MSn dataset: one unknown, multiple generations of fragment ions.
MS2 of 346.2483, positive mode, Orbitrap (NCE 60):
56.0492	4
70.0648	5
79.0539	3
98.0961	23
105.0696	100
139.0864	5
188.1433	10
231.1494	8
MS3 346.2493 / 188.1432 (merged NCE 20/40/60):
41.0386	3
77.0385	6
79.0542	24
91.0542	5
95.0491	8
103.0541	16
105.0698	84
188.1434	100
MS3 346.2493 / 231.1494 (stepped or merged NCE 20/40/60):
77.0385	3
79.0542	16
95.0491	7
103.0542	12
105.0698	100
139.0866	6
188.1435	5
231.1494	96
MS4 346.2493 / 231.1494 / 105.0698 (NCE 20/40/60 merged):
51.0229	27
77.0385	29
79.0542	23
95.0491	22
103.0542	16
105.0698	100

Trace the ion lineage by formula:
C20H32N3O2+, minus C7H14N2O2 gives C13H18N+
C20H32N3O2+, minus C6H13NO gives C14H19N2O+, minus C6H10N2O gives C8H9+
1. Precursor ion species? [M+H]+
2. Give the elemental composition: C20H31N3O2
3. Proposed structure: CC1(O)CCCN(C(=O)NC2CCN(CCc3ccccc3)CC2)C1
